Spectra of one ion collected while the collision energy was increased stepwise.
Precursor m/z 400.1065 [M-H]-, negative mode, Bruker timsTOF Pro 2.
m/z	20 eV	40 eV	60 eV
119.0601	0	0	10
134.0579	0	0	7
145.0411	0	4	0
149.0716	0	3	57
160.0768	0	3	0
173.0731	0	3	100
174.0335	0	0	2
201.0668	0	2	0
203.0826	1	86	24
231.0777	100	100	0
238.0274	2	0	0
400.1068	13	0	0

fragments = 231.0777 C12H11N2O3-, 203.0826 C11H11N2O2-, 149.0716 C8H9N2O-
formula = C20H20ClN3O4
smiles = COc1ccc(Cl)cc1N1CC(C(=O)Nc2cnc3c(c2)COCC3)CC1=O
